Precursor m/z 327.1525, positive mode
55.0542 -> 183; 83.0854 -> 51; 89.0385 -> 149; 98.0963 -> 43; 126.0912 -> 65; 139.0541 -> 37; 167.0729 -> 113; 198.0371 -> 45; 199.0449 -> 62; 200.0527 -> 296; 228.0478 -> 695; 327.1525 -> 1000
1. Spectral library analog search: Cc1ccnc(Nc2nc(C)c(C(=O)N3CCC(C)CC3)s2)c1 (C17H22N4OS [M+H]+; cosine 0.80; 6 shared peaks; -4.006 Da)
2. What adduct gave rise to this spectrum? [M+H]+
3. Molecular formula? C19H22N2OS
4. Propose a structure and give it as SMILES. O=C(c1ccc(-c2csc(C3CC3)n2)cc1)N1CCCCCC1
5. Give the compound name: 1-[4-(2-CYCLOPROPYL-1,3-THIAZOL-4-YL)BENZOYL]AZEPANE
6. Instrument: Orbitrap ID-X, MSn scans merged into one pseudo-MS2
7. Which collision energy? stepped or merged NCE 20/40/45/60
